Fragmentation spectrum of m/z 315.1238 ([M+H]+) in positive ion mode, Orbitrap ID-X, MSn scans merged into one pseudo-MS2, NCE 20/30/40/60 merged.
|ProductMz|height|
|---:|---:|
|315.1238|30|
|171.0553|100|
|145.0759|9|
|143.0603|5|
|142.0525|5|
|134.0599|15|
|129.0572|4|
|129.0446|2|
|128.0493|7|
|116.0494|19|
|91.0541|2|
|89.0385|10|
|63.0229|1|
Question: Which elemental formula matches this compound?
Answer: C19H14N4O
Question: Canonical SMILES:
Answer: O=C(Nc1ccc2ncccc2c1)Nc1ccc2ncccc2c1
Question: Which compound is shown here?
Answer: 1,3-Di-6-quinolylurea
